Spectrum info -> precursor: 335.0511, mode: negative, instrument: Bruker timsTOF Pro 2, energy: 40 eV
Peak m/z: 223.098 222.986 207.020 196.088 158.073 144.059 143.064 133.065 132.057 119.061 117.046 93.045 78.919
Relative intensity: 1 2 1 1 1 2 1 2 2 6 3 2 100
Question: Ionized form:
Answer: [M-H]-
Question: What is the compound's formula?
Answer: C14H17BrN4O
Question: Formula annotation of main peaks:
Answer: 119.061 C7H7N2-; 117.046 C7H5N2-; 78.919 Br-
Question: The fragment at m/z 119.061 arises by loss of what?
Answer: C7H9BrN2O
Question: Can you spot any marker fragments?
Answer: 78.919 = bromide
Question: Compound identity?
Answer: 5-bromo-2-{[(4R)-2-(1H-imidazol-2-yl)-4-methoxypyrrolidin-1-yl]methyl}pyridine
Question: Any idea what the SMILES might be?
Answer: c1cc(CN2CC(OC)CC2c2ncc[nH]2)ncc1Br
